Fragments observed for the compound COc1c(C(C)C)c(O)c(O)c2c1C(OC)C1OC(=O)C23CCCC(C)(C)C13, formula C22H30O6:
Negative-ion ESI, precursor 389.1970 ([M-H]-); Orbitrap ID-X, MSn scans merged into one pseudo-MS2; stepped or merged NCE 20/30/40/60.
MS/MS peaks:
389.1952:100
374.1714:79
313.1792:90
299.1635:83
298.1556:97
295.1687:59
283.1325:29
271.1690:16
242.0940:15
239.1069:19
226.0990:9
215.1070:37
